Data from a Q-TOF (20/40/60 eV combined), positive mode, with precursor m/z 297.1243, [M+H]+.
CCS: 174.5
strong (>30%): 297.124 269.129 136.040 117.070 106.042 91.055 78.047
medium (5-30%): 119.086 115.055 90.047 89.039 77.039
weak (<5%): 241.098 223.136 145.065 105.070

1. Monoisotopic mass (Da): 296.1161
2. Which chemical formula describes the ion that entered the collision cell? C17H17N2O3+
3. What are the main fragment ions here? 136.040 C7H6NO2+, 117.070 C9H9+, 106.042 C7H6O+, 91.055 C7H7+, 78.047 C6H6+
4. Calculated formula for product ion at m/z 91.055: C7H7+
5. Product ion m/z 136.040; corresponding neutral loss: C10H11NO
6. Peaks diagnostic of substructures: 91.055 = benzyl/tropylium, 77.039 = phenyl
7. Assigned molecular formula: C17H16N2O3
8. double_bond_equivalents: 11
9. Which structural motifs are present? amide; nitro; benzene ring
10. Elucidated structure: O=C(NCc1ccc([N+](=O)[O-])cc1)C1(c2ccccc2)CC1
